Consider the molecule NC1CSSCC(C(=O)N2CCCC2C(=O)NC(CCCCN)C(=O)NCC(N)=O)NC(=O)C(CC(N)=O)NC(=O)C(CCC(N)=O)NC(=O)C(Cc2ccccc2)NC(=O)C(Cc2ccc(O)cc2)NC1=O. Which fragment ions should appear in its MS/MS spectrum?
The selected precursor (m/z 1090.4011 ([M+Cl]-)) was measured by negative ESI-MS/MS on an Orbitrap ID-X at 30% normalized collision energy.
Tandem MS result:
139.0505 63
298.1883 94
367.2086 85
399.1829 85
464.2227 64
523.2303 100
